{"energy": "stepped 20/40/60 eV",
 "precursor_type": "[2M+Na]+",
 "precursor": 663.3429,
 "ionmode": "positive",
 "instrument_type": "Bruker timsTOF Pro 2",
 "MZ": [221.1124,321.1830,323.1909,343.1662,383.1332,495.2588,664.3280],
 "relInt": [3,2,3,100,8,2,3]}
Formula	C14H28N2O4S
Fragments	343.1662 C14H28N2NaO4S+
